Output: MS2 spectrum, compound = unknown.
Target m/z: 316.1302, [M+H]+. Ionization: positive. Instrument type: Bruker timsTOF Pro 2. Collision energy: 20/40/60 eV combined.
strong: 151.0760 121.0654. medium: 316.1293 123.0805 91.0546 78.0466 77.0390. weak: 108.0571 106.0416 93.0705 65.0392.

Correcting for [M+H]+, the parent compound comes out at 316.1302 - 1.0073 = 315.1229 Da.
Elemental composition C16H17N3O4 (+3.2 ppm, RDBE 10), picked from 44 formulas within 10 ppm.
Explaining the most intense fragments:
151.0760 C9H11O2+, loss of C7H7N3O2
123.0805 C8H11O+, loss of C8H7N3O3
121.0654 C8H9O+, loss of C8H9N3O3
106.0416 C5H4N3+, loss of C11H14O4
91.0546 C7H7+, loss of C9H11N3O4; benzyl/tropylium
78.0466 C6H6+, loss of C10H12N3O4
77.0390 C6H5+, loss of C10H13N3O4; phenyl
Observed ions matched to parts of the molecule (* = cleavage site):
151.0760 *Cc1cc(OC)ccc1OC
Pretty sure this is COc1ccc(OC)c(CNc2nnc(-c3ccoc3C)o2)c1 - formula checks out as C16H17N3O4.
